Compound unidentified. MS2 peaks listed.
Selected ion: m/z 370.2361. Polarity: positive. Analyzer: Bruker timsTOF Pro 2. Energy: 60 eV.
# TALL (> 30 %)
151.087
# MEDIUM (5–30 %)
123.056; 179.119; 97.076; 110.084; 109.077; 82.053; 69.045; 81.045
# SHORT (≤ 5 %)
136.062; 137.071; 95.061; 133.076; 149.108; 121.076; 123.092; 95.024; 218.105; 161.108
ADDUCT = [M+H]+
FORMULA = C19H27N7O
SMILES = CCn1ccnc1C1OCCCC1Nc1ncnc2c1cnn2C(C)(C)C
